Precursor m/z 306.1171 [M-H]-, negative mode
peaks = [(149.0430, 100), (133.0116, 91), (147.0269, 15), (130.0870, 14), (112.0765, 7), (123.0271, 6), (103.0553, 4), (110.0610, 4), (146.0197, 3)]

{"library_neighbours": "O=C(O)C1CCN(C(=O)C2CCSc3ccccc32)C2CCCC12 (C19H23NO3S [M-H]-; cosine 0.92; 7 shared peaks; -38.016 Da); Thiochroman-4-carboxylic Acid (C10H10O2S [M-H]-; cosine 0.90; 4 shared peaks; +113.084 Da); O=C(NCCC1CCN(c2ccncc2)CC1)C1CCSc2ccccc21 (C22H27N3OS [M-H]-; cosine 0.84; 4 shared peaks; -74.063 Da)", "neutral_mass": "307.1242", "candidate_formulas": "C16H21NO3S (+0.5 ppm), C11H16F3N5O2 (-4.0 ppm), C9H18FN7O2S (+5.5 ppm), C12H21NO8 (-7.6 ppm), C13H23Cl2N3O (+8.3 ppm); 32 CHNOPSFCl formulas within 10 ppm", "formula": "C16H21NO3S", "smiles": "CCC(CCC(=O)O)NC(=O)C1CCSc2ccccc21", "name": "4-[(3,4-dihydro-2H-1-benzothiopyran-4-yl)formamido]hexanoic acid", "instrument": "Bruker timsTOF Pro 2", "collision_energy": "60 eV", "ccs": "174.7"}
